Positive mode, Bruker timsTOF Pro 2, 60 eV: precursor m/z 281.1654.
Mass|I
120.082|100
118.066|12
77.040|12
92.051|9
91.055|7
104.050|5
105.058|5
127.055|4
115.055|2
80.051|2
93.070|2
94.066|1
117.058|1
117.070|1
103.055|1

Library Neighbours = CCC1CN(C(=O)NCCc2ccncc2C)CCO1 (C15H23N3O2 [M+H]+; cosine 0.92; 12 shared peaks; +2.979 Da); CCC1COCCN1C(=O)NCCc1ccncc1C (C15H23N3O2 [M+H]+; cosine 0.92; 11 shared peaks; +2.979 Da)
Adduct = [M+H]+
Formula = C18H20N2O
Diagnostic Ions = 91.055 = benzyl/tropylium, 77.040 = phenyl
Smiles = Cc1cnccc1CCNC(=O)C1CC1c1ccccc1
